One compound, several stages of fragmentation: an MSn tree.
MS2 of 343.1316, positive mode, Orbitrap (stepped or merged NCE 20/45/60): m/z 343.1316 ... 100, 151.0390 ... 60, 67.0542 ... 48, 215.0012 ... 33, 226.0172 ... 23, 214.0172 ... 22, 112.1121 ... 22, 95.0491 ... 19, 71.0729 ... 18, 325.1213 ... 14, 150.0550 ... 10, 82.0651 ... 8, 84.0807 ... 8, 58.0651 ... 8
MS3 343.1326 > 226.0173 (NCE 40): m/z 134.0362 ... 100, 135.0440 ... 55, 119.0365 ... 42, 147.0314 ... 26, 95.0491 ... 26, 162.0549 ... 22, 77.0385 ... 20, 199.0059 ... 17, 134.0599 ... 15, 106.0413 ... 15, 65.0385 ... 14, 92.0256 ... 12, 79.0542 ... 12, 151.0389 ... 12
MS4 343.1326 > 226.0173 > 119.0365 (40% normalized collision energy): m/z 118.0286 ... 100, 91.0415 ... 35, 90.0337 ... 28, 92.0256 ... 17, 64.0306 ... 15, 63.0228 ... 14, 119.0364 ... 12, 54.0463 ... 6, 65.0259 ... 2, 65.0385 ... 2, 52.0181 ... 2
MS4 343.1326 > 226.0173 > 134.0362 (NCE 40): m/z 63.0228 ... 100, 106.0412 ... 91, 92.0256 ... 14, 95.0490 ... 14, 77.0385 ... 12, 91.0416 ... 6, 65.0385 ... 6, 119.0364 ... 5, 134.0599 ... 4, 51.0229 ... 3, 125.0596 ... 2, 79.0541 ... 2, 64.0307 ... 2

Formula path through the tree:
C15H23N2O5S+ -(C6H15NO)-> C9H8NO4S+ -(CH2NO2S)-> C8H6O2+
Q: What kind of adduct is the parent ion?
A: [M+H]+
Q: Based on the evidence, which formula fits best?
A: C15H22N2O5S
Q: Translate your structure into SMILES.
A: COc1ccc(C(=O)O)c(S(=O)(=O)NCC2CC(N(C)C)C2)c1
